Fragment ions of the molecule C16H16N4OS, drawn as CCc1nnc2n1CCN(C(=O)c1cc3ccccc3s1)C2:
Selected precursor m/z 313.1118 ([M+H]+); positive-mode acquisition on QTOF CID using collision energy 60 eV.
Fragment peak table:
intense (> 30 %): 161.006,133.011,89.039
faint (≤ 5 %): 124.087
